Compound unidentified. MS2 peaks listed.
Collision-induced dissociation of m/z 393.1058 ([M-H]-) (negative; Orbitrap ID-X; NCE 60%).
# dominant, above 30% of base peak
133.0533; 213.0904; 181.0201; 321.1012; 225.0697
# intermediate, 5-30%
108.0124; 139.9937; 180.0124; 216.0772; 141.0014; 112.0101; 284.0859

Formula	C17H22N4O3S2
Smiles	Cc1cnc(NC(=O)c2cc(S(=O)(=O)N(C)C)ccc2N2CCCC2)s1
